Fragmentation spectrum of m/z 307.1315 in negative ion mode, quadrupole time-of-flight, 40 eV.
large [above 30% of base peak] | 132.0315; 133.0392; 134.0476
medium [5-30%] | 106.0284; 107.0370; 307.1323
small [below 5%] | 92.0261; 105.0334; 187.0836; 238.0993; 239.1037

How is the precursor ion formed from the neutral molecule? [M-H]-
Determine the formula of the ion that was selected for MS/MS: C16H15N6O-
What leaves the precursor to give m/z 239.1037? C4H4O
Empirical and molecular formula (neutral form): C16H16N6O
Determine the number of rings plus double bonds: 12
Annotated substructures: amide; aniline nitrogen; benzene ring; pyrazole; pyrimidine
Identify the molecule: N-{3-[({1H-pyrazolo[3,4-d]pyrimidin-4-yl}amino)methyl]phenyl}cyclopropanecarboxamide
Structure, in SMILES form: O=C(Nc1cccc(CNc2ncnc3[nH]ncc23)c1)C1CC1
